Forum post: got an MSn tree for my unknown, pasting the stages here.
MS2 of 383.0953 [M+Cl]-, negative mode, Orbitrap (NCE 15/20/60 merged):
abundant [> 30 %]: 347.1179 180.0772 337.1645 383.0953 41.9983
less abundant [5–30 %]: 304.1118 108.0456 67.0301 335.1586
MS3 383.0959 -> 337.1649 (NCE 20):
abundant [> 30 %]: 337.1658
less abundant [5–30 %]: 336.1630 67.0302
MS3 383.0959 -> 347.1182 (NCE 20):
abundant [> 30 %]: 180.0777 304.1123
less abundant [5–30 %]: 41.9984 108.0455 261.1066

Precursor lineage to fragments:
C16H20ClN4O3S- -(ClH)-> C16H19N4O3S-
State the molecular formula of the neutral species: C16H20N4O3S
Q: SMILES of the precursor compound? CC(Cc1ccsc1)NC(=O)NCc1cn(C2CC2)c(=O)[nH]c1=O
